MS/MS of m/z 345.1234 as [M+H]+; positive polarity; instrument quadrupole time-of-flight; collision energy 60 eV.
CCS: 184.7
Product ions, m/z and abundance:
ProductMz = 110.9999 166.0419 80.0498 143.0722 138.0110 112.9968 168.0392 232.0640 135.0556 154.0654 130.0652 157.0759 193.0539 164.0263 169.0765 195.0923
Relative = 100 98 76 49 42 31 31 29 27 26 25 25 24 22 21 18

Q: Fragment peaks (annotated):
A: 232.0640 C12H11ClN3+, 157.0759 C10H9N2+, 154.0654 C11H8N+, 110.9999 C6H4Cl+, 80.0498 C5H6N+
Q: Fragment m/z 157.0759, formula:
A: C10H9N2+
Q: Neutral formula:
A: C16H17ClN6O
Q: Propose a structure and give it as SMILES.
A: c1ccc(-n2ncc(NC(=O)C(C)n3cncn3)c2CC)cc1Cl
